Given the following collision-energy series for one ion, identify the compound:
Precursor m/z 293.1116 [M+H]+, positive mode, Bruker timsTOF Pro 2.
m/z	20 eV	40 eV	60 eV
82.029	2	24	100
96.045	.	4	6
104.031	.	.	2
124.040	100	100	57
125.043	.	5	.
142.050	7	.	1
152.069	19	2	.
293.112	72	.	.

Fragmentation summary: 152.069 C6H9F3N+. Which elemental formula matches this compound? C12H15F3N2O3. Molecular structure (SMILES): Cc1nc(C(=O)N2CCCC(O)(C(F)(F)F)C2)c(C)o1.
